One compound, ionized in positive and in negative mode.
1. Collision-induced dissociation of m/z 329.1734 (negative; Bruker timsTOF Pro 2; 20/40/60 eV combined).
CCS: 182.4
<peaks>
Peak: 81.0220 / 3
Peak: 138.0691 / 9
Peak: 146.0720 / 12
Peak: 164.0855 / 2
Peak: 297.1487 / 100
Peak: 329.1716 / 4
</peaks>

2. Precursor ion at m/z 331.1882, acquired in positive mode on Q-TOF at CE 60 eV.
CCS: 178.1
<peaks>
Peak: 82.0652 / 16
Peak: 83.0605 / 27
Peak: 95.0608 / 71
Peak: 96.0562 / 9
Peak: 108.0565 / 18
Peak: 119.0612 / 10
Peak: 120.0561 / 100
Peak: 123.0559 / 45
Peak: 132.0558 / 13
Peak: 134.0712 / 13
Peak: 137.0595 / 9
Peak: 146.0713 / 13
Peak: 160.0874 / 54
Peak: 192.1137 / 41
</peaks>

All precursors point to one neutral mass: 330.1807 from 329.1734 as [M-H]-; 330.1809 from 331.1882 as [M+H]+.
What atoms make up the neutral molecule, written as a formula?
C16H22N6O2
Annotate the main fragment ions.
from the [M-H]- precursor, 297.1487 C15H17N6O-, 146.0720 C8H8N3-, 138.0691 C6H8N3O-
Give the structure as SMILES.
COC1CC(CNC(=O)Cn2cncc2C)N(c2ccncn2)C1
Title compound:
N-{[(2R,4R)-4-methoxy-1-(pyrimidin-4-yl)pyrrolidin-2-yl]methyl}-2-(5-methyl-1H-imidazol-1-yl)acetamide
